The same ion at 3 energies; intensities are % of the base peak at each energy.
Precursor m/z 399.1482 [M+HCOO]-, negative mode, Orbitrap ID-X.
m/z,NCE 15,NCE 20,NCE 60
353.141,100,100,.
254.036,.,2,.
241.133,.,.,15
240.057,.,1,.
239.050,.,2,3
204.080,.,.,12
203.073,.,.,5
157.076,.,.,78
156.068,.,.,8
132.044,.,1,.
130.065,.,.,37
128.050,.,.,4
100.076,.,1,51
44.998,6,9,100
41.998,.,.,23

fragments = 353.141 C21H22ClN2O-; 157.076 C10H9N2-; 130.065 C9H8N-; 100.076 C5H10NO-; 41.998 CNO-
formula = C21H23ClN2O
class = Indoles and derivatives / Indoles
smiles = O=C(CC(C)C)NCC(c1ccccc1Cl)c1c[nH]c2ccccc12
